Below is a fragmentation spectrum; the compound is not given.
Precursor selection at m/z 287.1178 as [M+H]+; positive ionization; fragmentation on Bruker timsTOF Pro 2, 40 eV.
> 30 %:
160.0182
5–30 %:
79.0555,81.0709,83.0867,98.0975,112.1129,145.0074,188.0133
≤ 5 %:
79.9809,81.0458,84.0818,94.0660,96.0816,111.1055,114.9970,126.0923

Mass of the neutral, [M+H]+ basis: 287.1178 - 1.0073 = 286.1105 Da
32 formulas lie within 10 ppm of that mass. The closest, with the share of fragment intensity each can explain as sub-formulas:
C11H18N4O3S +2.0 ppm, 100%
C8H16F2N4O5 +5.8 ppm, 95%
C13H19ClN2O3 +7.4 ppm, 99%
C11H15FN4O4 +9.8 ppm, 98%
In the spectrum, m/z 79.9809 is attributed to H2NO2S+ from C11H18N4O3S, which C13H19ClN2O3 cannot reproduce.
Chosen: C11H18N4O3S. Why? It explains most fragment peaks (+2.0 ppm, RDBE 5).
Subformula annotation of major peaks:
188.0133 C5H6N3O3S+, loss of C6H13N
160.0182 C4H6N3O2S+, loss of C7H13NO
145.0074 C4H5N2O2S+, loss of C7H14N2O
112.1129 C7H14N+, loss of C4H5N3O3S
98.0975 C6H12N+, loss of C5H7N3O3S
81.0709 C6H9+, loss of C5H10N4O3S
79.0555 C6H7+, loss of C5H12N4O3S
Substructure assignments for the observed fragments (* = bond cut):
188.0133 *C(=O)Cn1cc(S(N)(=O)=O)cn1
160.0182 *Cn1cc(S(N)(=O)=O)cn1
145.0074 *Cn1cc(S(*)(=O)=O)cn1
98.0975 *N1CCC1C(C)C
These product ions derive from CC(C)C1CCN1C(=O)Cn1cc(S(N)(=O)=O)cn1, molecular formula C11H18N4O3S.
Without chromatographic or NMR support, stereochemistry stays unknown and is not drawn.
